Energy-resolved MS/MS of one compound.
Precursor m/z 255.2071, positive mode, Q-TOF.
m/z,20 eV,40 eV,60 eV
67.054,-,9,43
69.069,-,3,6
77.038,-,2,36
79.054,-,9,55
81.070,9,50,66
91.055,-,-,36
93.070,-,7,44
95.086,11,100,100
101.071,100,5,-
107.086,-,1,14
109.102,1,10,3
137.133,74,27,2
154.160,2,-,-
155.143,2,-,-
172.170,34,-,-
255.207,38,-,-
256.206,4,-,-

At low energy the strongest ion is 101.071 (C4H9N2O+), but at high energy 95.086 (C7H11+) outgrows it.
- Identify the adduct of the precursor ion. [M+H]+
- Based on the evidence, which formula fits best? C14H26N2O2
- Compound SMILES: CC1CC(C)(C)CC(CO)(NC(=O)NC2CC2)C1
